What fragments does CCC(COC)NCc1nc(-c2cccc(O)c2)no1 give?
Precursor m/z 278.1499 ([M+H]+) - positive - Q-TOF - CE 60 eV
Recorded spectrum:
m/z (Th): 65.039, 84.081, 87.082, 88.077, 93.034, 116.108, 135.056, 147.057
Relative intensity: 0.198, 0.156, 0.255, 0.182, 1.000, 0.326, 0.297, 0.146
label: C5H5+, C5H10N+, C5H11O+, C4H10NO+, C6H5O+, C6H14NO+, C7H7N2O+, C8H7N2O+
